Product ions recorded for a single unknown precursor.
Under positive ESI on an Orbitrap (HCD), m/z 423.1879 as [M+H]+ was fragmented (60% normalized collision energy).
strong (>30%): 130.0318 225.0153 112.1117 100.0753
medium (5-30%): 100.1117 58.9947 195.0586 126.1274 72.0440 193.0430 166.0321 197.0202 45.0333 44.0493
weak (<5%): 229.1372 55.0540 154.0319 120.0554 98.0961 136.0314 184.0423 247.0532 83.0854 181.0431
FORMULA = C20H30N4O2S2
SMILES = Cc1sc2nc(CSC(C)C(=O)NCCN3CCCC(C)C3)[nH]c(=O)c2c1C
